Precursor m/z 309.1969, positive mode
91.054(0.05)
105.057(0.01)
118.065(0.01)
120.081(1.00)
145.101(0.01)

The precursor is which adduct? [M+H]+
Monoisotopic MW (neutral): 308.1889
Which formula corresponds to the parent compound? C20H24N2O
Major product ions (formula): 120.081 C8H10N+, 91.054 C7H7+
Detected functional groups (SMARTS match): amide; benzene ring; pyridine
Inferred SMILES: CC(CNC(=O)C1(Cc2ccccc2)CCC1)c1ccncc1
Proper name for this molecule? 1-benzyl-N-[2-(pyridin-4-yl)propyl]cyclobutane-1-carboxamide
Instrument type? Bruker timsTOF Pro 2
Collision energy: 40 eV
Collision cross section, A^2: 170.0
